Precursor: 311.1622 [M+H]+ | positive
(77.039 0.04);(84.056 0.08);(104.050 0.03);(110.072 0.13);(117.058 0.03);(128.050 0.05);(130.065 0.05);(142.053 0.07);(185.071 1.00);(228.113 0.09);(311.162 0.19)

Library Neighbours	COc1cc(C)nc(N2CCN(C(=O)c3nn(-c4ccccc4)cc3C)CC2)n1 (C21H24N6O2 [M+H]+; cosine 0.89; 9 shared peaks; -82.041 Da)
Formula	C16H18N6O
Diagnostic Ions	77.039 = phenyl
Smiles	c1(C(=O)NC(C)c2nncn2C)nn(-c2ccccc2)cc1C
Instrument	Bruker timsTOF Pro 2
Collision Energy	20/40/60 eV combined
Ccs	181.7
